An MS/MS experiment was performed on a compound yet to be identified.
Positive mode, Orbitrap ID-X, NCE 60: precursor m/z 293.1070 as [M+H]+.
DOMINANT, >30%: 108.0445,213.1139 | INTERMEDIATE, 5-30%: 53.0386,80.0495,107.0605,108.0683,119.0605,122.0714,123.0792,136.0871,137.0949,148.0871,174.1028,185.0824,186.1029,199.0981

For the [M+H]+ case the neutral comes to 293.1070 - 1.0073 = 292.0997 Da.
Formula: C13H16N4O2S, +1.1 ppm, RDBE 8 (one of 19 candidates at 5 ppm).
Fragment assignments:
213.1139 C12H13N4+, loss of CH4O2S
123.0792 C6H9N3+, loss of C7H8NO2S
108.0683 C6H8N2+, loss of C7H9N2O2S
107.0605 C6H7N2+, loss of C7H10N2O2S
80.0495 C5H6N+, loss of C8H11N3O2S
In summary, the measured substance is n1cnc(CC)cc1NCc1ccc(S(C)(=O)=O)nc1, of composition C13H16N4O2S.
